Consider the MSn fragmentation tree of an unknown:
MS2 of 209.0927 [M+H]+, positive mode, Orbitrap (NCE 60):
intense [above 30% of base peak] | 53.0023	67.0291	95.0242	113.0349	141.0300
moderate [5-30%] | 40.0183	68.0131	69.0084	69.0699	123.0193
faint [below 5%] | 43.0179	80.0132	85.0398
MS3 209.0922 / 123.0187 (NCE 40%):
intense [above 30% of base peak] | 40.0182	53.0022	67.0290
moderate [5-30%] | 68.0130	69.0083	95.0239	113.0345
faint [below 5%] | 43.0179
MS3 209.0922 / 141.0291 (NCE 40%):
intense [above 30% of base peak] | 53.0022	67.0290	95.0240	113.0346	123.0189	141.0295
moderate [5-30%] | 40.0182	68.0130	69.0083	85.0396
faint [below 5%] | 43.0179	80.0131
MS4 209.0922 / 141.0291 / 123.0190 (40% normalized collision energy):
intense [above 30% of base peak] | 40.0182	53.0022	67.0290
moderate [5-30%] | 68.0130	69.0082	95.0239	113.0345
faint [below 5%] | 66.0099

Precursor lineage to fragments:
C10H13N2O3+, minus C5H10O gives C5H3N2O2+
C10H13N2O3+, minus C5H8 gives C5H5N2O3+, minus H2O gives C5H3N2O2+
Top-ranked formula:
C10H12N2O3
Which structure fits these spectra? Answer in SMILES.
O=C(O)c1ccc(OC2CCCC2)nn1
